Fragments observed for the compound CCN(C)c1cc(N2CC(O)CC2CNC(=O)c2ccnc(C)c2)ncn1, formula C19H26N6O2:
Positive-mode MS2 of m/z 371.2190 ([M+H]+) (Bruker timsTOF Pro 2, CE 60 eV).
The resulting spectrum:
Strong (over 30%): 137.078,235.156,92.050,217.145,177.114,195.125,120.045,165.114,109.077,81.045,151.096,153.114
CCS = 198.3
